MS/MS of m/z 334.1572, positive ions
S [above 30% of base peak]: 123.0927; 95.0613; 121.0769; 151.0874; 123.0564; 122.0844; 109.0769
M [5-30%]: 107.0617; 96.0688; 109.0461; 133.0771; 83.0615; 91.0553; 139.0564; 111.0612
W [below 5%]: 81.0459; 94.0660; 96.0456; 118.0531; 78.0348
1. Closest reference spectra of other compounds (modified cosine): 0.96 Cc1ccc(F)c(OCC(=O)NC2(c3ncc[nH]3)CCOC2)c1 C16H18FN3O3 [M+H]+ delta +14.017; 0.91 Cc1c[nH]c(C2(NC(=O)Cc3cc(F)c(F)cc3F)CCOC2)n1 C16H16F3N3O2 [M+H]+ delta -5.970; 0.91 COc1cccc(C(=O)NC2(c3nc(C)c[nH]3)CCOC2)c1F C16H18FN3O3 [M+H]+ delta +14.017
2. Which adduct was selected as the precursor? [M+H]+
3. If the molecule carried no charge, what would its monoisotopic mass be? 333.1489
4. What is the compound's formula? C17H20FN3O3
5. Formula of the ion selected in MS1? C17H21FN3O3+
6. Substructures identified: amide; benzene ring; imidazole; aryl fluoride
7. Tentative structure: Cc1ccc(F)c(OCC(=O)NC2(c3nc(C)c[nH]3)CCOC2)c1
8. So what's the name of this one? 2-(2-fluoro-5-methylphenoxy)-N-[3-(4-methyl-1H-imidazol-2-yl)oxolan-3-yl]acetamide
9. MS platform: Bruker timsTOF Pro 2
10. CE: 60 eV
11. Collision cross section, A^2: 179.8
